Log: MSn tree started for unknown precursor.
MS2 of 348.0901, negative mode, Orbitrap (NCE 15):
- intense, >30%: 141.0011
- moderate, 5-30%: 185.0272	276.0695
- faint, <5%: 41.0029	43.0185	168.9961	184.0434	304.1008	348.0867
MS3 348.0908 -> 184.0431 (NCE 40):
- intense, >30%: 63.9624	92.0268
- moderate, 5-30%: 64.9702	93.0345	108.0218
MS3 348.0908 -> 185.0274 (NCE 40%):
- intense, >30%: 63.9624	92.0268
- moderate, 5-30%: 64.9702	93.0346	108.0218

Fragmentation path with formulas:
C17H18NO5S- -(C9H8O3)-> C8H10NO2S-
C17H18NO5S- -(C9H9NO2)-> C8H9O3S-
1. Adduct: [M-H]-
2. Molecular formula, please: C17H19NO5S
3. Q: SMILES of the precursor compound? CCOc1ccc(S(=O)(=O)N(C)Cc2ccccc2)cc1C(=O)O
